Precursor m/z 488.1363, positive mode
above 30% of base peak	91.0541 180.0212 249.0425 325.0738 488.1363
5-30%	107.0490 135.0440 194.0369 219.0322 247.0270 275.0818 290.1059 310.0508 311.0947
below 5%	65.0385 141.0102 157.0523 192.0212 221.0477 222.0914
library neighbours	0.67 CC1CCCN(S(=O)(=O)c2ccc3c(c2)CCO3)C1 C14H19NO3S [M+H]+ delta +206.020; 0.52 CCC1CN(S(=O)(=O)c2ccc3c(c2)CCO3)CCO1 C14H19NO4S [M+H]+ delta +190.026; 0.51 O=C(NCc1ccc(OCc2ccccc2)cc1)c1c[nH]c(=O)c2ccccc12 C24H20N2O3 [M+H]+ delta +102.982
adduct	[M+H]+
candidate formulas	C22H22ClF4N3O3 (+0.9 ppm), C19H23ClF5N3O4 (-1.4 ppm), C27H22ClN3O4 (-1.8 ppm), C16H24ClF2N5O8 (+1.8 ppm), C15H32F2NO8PS2 (+3.1 ppm); 189 CHNOPSFCl formulas within 5 ppm
formula	C27H22ClN3O4
name	Nidufexor
smiles	Cn1nc(C(=O)N(Cc2ccccc2)Cc2ccc(C(=O)O)cc2)c2c1-c1cc(Cl)ccc1OC2
instrument	Orbitrap ID-X
collision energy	merged NCE 15/20/30/60
